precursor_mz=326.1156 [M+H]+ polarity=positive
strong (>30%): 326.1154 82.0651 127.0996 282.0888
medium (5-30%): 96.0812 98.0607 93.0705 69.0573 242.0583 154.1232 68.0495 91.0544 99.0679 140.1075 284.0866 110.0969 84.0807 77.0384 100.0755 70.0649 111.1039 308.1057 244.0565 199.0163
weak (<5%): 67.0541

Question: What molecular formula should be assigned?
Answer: C16H20ClNO4
Question: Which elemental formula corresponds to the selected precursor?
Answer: C16H21ClNO4+
Question: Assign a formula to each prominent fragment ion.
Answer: 282.0888 C14H17ClNO3+, 127.0996 C7H13NO+, 82.0651 C5H8N+
Question: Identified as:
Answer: 3-chloro-4-(2-{3-hydroxy-8-azabicyclo[3.2.1]octan-8-yl}ethoxy)benzoic acid
Question: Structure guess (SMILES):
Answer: c1cc(OCCN2C3CCC2CC(O)C3)c(Cl)cc1C(=O)O
Question: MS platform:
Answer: Bruker timsTOF Pro 2
Question: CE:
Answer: 40 eV
Question: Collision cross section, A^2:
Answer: 175.2
